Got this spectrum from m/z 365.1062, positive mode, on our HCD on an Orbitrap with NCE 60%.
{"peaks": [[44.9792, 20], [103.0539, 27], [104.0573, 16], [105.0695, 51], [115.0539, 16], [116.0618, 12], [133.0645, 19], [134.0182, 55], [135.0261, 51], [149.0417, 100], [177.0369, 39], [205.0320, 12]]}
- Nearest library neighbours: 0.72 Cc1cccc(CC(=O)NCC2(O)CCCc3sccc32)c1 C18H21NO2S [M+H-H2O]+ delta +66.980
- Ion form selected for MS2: [M+H]+
- Candidate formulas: C19H16N4O2S (-1.3 ppm), C12H19ClFN6O2P (+2.6 ppm), C20H17N2O3P (+3.4 ppm); 63 CHNOPSFCl formulas within 5 ppm
- Which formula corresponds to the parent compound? C19H16N4O2S
- Formula, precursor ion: C19H17N4O2S+
- Main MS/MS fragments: 205.0320 C11H9O2S+; 177.0369 C10H9OS+; 149.0417 C9H9S+; 133.0645 C9H9O+; 116.0618 C9H8+; 115.0539 C9H7+; 103.0539 C8H7+; 44.9792 CHS+
- Functional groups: thioether, benzene ring
- Structural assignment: Cc1ccc(-n2nnnc2SCc2cc(=O)oc3cc(C)ccc23)cc1
